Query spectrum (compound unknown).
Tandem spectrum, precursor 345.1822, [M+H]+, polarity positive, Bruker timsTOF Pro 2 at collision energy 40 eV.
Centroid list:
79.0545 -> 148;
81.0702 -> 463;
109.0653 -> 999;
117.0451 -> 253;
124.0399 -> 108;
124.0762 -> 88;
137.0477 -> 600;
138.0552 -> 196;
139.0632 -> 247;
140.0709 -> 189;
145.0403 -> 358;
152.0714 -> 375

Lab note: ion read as [M+H]+, so M = 345.1822 - 1.0073 = 344.1749 Da.
For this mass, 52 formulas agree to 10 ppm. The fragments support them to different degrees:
C12H24N8O2S +1.8 ppm, 91%
C19H24N2O4 +3.8 ppm, 100%
C14H22F2N6O2 -6.7 ppm, 91%
With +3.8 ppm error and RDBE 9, C19H24N2O4 fits the fragments better than the alternatives.
Here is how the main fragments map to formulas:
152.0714 C8H10NO2+, loss of C11H15NO2
145.0403 C8H5N2O+, loss of C11H20O3
137.0477 C7H7NO2+, loss of C12H18NO2
109.0653 C7H9O+, loss of C12H16N2O3
81.0702 C6H9+, loss of C13H16N2O4
Spectrum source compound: COc1ccc(NC(=O)C2C3CCCC32)cc1OCC(=O)NC1CC1, C19H24N2O4.
